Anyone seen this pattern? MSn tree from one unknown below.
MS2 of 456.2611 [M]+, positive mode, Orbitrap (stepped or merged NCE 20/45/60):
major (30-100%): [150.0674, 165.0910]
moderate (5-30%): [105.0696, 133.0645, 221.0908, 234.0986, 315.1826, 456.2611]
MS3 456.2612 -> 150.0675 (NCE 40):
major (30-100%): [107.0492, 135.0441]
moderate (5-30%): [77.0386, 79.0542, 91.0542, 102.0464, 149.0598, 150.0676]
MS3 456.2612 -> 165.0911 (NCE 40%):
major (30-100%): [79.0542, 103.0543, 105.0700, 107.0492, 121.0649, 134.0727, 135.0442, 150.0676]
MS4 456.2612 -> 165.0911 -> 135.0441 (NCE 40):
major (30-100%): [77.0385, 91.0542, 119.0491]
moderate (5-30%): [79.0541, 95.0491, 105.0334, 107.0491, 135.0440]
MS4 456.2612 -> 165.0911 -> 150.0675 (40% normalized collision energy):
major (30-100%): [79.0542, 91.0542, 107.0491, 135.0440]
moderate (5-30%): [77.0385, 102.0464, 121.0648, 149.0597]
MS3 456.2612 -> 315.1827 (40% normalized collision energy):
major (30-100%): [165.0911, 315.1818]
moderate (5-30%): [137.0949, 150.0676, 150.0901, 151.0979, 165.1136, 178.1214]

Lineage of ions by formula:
C24H34N5O4+ -(C15H24N5O2)-> C9H10O2+
C24H34N5O4+ -(C14H21N5O2)-> C10H13O2+ -(C2H6)-> C8H7O2+
C24H34N5O4+ -(C14H21N5O2)-> C10H13O2+ -(CH3)-> C9H10O2+
C24H34N5O4+ -(C7H11NO2)-> C17H23N4O2+
1. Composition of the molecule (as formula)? C24H34N5O4+
2. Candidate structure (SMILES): COc1ccc(CC[N+]2=C3N=C4C(C(=O)N(CCC(C)C)C(=O)N4C)N3CCC2)cc1OC
